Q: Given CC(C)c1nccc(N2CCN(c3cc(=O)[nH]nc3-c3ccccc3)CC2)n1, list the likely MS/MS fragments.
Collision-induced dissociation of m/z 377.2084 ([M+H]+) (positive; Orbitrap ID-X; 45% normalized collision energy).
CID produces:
138.1027 14 = C7H12N3+; 149.0948 6 = C8H11N3+; 164.1184 100 = C9H14N3+; 190.1341 36 = C11H16N3+; 199.0743 7 = C11H9N3O+; 214.0978 12 = C12H12N3O+; 240.1133 13 = C14H14N3O+; 377.2089 32 = C21H25N6O+
